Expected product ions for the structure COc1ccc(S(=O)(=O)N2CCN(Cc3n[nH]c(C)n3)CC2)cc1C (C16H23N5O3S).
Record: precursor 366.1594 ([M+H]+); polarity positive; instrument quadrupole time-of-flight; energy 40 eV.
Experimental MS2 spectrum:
M/Z:
97.0765; 121.0661; 125.0830; 135.0810; 139.0985; 151.0983; 185.0274; 283.1113
abundance:
45.9; 27.6; 38.9; 24.4; 78.8; 32.5; 22.0; 100.0
ion:
C5H9N2+; C8H9O+; C5H9N4+; -; C6H11N4+; C7H11N4+; C8H9O3S+; C13H19N2O3S+
Ion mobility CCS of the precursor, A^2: 192.0
